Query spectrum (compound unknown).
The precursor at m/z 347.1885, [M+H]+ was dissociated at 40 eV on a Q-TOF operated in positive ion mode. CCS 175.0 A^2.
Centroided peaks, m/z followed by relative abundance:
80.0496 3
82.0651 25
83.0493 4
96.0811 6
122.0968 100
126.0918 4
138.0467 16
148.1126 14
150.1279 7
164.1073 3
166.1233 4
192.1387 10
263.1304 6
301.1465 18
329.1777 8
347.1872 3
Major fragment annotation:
329.1777 C18H22FN4O+; 301.1465 C16H18FN4O+; 263.1304 C13H16FN4O+; 150.1279 C10H16N+; 148.1126 C10H14N+; 138.0467 C6H5FN3+; 122.0968 C8H12N+; 82.0651 C5H8N+
State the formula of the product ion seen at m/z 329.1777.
C18H22FN4O+
Suggest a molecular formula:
C18H23FN4O2
Can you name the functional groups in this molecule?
alcohol, tertiary amine, pyridine, piperidine, aryl fluoride
So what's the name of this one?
1-[(4-{[3-(5-fluoropyridin-2-yl)-1,2,4-oxadiazol-5-yl]methyl}piperidin-1-yl)methyl]cyclobutan-1-ol
Identify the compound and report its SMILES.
c1(F)ccc(-c2noc(CC3CCN(CC4(O)CCC4)CC3)n2)nc1
